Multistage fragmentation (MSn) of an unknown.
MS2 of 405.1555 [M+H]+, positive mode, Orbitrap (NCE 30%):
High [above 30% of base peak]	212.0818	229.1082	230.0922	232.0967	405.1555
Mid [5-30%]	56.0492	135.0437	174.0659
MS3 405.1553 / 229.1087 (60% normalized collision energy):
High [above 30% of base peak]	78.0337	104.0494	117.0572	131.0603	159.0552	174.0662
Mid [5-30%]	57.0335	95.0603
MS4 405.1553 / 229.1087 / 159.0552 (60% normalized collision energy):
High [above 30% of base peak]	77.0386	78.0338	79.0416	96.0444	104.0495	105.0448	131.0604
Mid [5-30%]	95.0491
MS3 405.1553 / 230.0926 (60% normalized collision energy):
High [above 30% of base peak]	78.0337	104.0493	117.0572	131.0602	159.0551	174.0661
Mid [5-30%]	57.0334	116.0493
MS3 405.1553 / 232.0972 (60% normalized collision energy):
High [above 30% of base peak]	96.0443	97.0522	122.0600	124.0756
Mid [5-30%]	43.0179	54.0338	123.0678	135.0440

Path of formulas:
C22H21N4O4+, minus C10H8O3 gives C12H13N4O+
C22H21N4O4+, minus C9H7N3O gives C13H14NO3+
FORMULA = C22H20N4O4
SMILES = O=C(CC1COc2ccccc2O1)N1CC(n2nc(-c3ccncc3)ccc2=O)C1
